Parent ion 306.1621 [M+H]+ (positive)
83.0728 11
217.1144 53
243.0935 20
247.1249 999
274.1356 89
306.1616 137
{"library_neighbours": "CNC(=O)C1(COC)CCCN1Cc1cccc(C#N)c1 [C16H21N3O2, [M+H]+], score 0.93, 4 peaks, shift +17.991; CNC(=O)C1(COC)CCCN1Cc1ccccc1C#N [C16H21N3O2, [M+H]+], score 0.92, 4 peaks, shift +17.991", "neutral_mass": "305.1540", "formula": "C16H20FN3O2", "name": "1-[(3-cyano-2-fluorophenyl)methyl]-2-(methoxymethyl)-N-methylpyrrolidine-2-carboxamide", "smiles": "CNC(=O)C1(COC)CCCN1Cc1cccc(C#N)c1F", "instrument": "Bruker timsTOF Pro 2", "collision_energy": "20 eV", "ccs": "172.2"}
